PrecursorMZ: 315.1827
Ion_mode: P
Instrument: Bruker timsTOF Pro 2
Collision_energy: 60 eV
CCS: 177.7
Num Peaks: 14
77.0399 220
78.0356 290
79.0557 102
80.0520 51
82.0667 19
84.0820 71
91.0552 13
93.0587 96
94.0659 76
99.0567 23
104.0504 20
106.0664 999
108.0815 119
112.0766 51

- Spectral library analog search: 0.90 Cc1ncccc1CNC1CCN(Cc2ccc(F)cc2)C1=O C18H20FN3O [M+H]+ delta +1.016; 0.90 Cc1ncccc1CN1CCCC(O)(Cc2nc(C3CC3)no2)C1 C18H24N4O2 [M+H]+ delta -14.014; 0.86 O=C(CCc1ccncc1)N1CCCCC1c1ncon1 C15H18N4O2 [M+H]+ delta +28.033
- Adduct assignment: [M+H]+
- Monoisotopic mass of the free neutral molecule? 314.1743
- Elemental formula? C17H22N4O2
- Fragment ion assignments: 108.0815 C7H10N+, 106.0664 C7H8N+, 79.0557 C6H7+, 78.0356 C5H4N+, 77.0399 C6H5+
- Note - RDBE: 9
- Groups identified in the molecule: amide; tertiary amine; pyridine; piperidine
- Compound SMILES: C1CN(C(C)c2cccnc2)CCC1C(=O)Nc1cc(C)on1
